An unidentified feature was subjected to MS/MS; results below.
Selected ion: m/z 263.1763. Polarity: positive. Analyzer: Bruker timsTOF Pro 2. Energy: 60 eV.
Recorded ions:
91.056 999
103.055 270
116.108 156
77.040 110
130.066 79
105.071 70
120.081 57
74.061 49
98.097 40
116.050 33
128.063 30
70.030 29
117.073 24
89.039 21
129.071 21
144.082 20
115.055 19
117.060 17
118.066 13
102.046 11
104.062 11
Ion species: [M+H]+. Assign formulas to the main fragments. 130.066 C9H8N+; 116.108 C6H14NO+; 103.055 C8H7+; 91.056 C7H7+; 77.040 C6H5+. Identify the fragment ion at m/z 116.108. C6H14NO+. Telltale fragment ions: 91.056 = benzyl/tropylium, 77.040 = phenyl. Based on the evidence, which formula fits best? C15H22N2O2. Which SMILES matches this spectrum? CCC1CN(C(=O)C(CN)c2ccccc2)CCO1.
